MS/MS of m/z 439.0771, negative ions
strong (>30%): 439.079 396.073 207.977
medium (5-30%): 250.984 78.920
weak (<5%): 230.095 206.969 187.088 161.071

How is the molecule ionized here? [M-H]-. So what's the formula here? C21H21BrN4O2. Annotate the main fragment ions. 396.073 C20H19BrN3O-; 207.977 C9H7BrN-; 78.920 Br-. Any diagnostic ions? 78.920 = bromide. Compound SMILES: Cc1c(Br)ccc2[nH]c(C(=O)NC(C)c3cccc(N4CCNC4=O)c3)cc12. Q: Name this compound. 5-bromo-4-methyl-N-{1-[3-(2-oxoimidazolidin-1-yl)phenyl]ethyl}-1H-indole-2-carboxamide. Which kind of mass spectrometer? Bruker timsTOF Pro 2. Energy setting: 40 eV. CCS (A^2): 195.4.
